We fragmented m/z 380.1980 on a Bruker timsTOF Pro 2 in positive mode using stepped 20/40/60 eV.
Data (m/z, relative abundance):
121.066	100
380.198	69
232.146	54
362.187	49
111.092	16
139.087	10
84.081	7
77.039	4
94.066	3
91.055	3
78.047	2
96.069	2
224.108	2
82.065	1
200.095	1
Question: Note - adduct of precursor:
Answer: [M+H]+
Question: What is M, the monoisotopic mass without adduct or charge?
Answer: 379.1896
Question: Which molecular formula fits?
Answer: C22H25N3O3
Question: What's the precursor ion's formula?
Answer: C22H26N3O3+
Question: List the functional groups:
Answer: amide, methoxy, benzene ring, pyrazole
Question: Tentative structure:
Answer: COc1ccc(CC(=O)Nc2c(C(C)C)n(C)n(-c3ccccc3)c2=O)cc1
